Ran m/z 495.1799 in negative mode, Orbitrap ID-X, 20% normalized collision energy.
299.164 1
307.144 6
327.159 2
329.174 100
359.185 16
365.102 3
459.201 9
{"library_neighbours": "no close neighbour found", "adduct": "[M+Cl]-", "formula": "C25H32O8", "precursor_ion": "C25H32ClO8-", "fragments": "459.201 C25H31O8-; 365.102 C21H17O6-", "neutral_losses": "ClH (hydrogen chloride) to 459.201", "smiles": "CC12C=CC(=O)C=C1CCC1C2C(O)CC2(C)C1CCC2(O)C(=O)COC(=O)CCC(=O)O", "name": "Prednisolone hemisuccinate"}
